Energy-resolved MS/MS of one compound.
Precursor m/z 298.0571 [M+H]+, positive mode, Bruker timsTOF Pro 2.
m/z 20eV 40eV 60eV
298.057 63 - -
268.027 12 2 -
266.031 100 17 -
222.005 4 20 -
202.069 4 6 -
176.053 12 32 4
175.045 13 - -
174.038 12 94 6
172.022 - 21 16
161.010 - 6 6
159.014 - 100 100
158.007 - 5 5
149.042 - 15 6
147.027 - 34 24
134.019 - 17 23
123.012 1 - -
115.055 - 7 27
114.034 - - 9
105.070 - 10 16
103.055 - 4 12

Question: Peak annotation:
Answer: 266.031 C12H12NO2S2+, 222.005 C10H8NOS2+, 176.053 C10H10NS+, 175.045 C10H9NS+, 174.038 C10H8NS+, 172.022 C10H6NS+
Question: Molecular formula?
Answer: C13H15NO3S2
Question: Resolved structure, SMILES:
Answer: COCCS(=O)(=O)c1nc(-c2ccc(C)cc2)cs1
